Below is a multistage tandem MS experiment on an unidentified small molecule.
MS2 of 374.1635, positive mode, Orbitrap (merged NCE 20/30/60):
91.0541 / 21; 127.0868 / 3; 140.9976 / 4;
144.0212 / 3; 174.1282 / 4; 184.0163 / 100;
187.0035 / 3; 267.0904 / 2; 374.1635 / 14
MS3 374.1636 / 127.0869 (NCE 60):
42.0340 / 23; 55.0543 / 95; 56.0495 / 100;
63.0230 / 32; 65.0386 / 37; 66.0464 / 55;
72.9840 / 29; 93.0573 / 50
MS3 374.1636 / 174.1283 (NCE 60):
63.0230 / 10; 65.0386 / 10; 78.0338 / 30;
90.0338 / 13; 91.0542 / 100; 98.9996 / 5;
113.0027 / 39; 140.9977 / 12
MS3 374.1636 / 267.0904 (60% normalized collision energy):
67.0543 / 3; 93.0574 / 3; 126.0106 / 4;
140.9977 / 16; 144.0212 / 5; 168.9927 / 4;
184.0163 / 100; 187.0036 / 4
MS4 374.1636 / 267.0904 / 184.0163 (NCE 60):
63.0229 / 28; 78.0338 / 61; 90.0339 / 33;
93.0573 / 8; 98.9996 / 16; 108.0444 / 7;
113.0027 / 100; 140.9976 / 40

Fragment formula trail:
C20H25ClN3O2+, minus C14H14ClNO gives C6H11N2O+
C20H25ClN3O2+, minus C8H9ClN2O2 gives C12H16N+
C20H25ClN3O2+, minus C7H9N gives C13H16ClN2O2+, minus C5H9N gives C8H7ClNO2+
Q: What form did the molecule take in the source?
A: [M+H]+
Q: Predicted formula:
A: C20H24ClN3O2
Q: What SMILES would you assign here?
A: N(C(=O)c1cc(Cl)c(N)cc1OC)C1CCN(Cc2ccccc2)CC1
Q: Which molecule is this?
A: Clebopride
